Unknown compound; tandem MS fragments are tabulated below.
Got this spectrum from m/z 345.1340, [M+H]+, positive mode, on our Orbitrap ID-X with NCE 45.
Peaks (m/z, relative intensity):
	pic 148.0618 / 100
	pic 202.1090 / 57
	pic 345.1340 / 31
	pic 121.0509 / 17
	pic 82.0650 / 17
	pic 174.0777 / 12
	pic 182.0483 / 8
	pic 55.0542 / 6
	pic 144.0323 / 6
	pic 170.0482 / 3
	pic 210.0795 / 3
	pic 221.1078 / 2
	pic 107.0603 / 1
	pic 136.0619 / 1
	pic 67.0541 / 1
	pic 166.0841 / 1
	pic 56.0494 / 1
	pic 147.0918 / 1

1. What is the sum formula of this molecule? C15H17ClN8
2. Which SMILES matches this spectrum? CN(c1ncc(Cl)cn1)C1CCN(c2ccc3nncn3n2)CC1
